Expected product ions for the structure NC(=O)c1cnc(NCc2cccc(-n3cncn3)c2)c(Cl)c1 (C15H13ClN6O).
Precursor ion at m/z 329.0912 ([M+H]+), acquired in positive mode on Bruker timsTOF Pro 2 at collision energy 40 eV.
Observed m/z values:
strong (>30%): 158.072 [C9H8N3+]
medium (5-30%): 312.065 [C15H11ClN5O+] 131.061 104.050 [C7H6N+]
weak (<5%): 103.055 89.039 [C7H5+] 77.040 [C6H5+]
